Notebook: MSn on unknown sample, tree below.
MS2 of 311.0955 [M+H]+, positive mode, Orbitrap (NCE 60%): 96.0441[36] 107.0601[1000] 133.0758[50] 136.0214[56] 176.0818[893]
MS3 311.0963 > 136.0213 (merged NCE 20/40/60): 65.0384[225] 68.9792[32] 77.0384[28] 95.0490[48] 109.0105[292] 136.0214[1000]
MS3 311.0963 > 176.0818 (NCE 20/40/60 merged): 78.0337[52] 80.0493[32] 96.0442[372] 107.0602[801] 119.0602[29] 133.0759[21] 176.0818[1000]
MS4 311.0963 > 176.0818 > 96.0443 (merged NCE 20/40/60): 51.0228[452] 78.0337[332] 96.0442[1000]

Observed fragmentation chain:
C16H15N4OS+ -(C9H9N3O)-> C7H6NS+
C16H15N4OS+ -(C7H5NS)-> C9H10N3O+
Formula: C16H14N4OS
Smiles: O=C(NC1CN(c2ccccn2)C1)c1nc2ccccc2s1
Name: N-[1-(pyridin-2-yl)azetidin-3-yl]-1,3-benzothiazole-2-carboxamide
